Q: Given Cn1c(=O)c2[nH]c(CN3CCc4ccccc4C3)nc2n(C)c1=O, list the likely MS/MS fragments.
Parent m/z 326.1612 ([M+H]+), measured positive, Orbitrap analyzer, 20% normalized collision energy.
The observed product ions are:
m/z	134.0961	146.0962	193.0722	326.1614
Abundance	100	12	30	8
label	C9H12N+	C10H12N+	C8H9N4O2+	C17H20N5O2+
